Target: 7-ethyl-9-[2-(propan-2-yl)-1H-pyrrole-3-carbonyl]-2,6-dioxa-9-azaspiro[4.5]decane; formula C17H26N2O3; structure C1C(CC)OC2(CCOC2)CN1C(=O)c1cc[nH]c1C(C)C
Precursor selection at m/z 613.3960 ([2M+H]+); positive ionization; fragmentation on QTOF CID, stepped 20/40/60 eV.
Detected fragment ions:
99.0800 2 C6H11O+
136.0758 12 C8H10NO+
307.2030 100 C17H27N2O3+
CCS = 237.1
